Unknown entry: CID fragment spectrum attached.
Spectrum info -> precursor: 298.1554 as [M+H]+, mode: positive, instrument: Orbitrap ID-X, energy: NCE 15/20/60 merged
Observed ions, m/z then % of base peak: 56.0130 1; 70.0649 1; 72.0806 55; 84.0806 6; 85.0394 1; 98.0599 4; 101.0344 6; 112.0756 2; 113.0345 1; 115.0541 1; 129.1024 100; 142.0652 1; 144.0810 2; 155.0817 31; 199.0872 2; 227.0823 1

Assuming [M+H]+, subtracting the adduct gives 298.1554 - 1.0073 = 297.1481 Da for the neutral.
12 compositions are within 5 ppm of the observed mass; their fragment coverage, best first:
C8H21FN7O2P +1.0 ppm, 100%
C17H19N3O2 +1.3 ppm, 100%
C14H20FN3O3 -2.5 ppm, 99%
C9H23N5O4S +3.5 ppm, 83%
C9H21ClFN7O +0.4 ppm, 81%
Coverage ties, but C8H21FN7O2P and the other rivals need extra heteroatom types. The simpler C17H19N3O2 is right (+1.3 ppm; RDBE 10).
Explaining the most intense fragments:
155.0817 C7H11N2O2+, loss of C10H9N
129.1024 C6H13N2O+, loss of C11H7NO
101.0344 C3H5N2O2+, loss of C14H15N
98.0599 C5H8NO+, loss of C12H12N2O
84.0806 C5H10N+, loss of C12H10N2O2
72.0806 C4H10N+, loss of C13H10N2O2
Substructures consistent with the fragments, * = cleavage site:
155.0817 *C(=O)NCC(=O)N1CCCC1
129.1024 *NCC(=O)N1CCCC1
101.0344 *NC(=O)NCC(*)=O
98.0599 *C(=O)N1CCCC1
Correct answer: O=C(NCC(=O)N1CCCC1)Nc1ccc2ccccc2c1 with formula C17H19N3O2
